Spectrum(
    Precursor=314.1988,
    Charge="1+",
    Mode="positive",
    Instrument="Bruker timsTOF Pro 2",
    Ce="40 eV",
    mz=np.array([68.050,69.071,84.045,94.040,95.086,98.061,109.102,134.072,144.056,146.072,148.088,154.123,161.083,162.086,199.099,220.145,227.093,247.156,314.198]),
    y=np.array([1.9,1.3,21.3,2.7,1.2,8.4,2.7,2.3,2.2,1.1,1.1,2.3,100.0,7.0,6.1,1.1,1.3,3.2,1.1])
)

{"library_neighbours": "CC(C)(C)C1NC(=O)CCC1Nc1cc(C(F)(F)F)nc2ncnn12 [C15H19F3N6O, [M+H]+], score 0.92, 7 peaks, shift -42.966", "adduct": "[M+H]+", "formula": "C17H23N5O", "smiles": "CC(C)(C)C1NC(=O)CCC1Nc1cc(C#N)nc(C2CC2)n1"}
